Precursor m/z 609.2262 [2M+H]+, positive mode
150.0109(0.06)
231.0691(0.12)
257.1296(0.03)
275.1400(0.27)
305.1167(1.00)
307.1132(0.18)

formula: C15H17ClN4O
groups: tertiary amine; nitrile; urea; benzene ring; piperidine; aryl chloride
smiles: CN1C(=O)NC2CN(Cc3ccc(Cl)cc3C#N)CCC21
instrument: Bruker timsTOF Pro 2
collision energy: 20/40/60 eV combined
ccs: 232.7
